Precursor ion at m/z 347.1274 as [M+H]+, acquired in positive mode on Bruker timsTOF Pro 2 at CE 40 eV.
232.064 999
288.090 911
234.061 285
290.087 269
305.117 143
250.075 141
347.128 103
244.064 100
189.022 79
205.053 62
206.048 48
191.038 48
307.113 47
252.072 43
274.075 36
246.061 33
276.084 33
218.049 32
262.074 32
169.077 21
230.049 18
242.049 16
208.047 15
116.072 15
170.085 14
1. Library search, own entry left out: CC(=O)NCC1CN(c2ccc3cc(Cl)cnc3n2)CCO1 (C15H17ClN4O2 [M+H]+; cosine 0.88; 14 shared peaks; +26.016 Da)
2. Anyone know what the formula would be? C17H19ClN4O2
3. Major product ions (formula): 305.117 C15H18ClN4O+; 288.090 C15H15ClN3O+; 232.064 C12H11ClN3+
4. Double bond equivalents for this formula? 10
5. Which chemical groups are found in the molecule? amide; benzene ring; morpholine; aryl chloride
6. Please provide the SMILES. C1COC(CNC(C)=O)CN1c1ccc(-c2ccccc2Cl)nn1
